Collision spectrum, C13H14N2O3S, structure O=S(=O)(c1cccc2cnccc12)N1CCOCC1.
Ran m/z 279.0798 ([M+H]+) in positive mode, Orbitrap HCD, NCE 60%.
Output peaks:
mz,I(rel),assignment
86.0597,41,C4H8NO+
103.0538,40,
105.0569,57,
117.0569,38,
118.0647,67,
129.0569,1000,C9H7N+
130.0647,302,C9H8N+
132.0440,38,
145.0518,64,
146.0597,456,
